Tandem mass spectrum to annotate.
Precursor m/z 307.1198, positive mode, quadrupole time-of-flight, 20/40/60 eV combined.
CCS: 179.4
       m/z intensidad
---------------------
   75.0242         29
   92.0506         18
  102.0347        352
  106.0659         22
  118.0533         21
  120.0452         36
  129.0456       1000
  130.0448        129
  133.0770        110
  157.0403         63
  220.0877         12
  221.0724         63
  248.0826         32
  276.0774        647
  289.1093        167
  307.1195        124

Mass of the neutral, [M+H]+ basis: 307.1198 - 1.0073 = 306.1125 Da
At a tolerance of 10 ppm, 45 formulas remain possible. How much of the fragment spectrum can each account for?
C14H15FN4O3 -1.0 ppm, 92%
C17H14N4O2 +2.8 ppm, 95%
C10H11FN10O +7.8 ppm, 95%
Fragment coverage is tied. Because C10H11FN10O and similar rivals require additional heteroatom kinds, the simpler C17H14N4O2 is chosen (+2.8 ppm; RDBE 13).
What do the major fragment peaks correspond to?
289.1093 C17H13N4O+, loss of water (H2O)
276.0774 C16H10N3O2+, loss of methylamine (CH5N)
248.0826 C15H10N3O+, loss of C2H5NO
157.0403 C9H5N2O+, loss of C8H10N2O
133.0770 C8H9N2+, loss of C9H6N2O2
129.0456 C8H5N2+, loss of C9H10N2O2
120.0452 C7H6NO+, loss of C10H9N3O
102.0347 C7H4N+, loss of C10H11N3O2
Note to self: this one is CNC(=O)c1cccc(NC(=O)c2cnc3ccccc3n2)c1, C17H14N4O2.
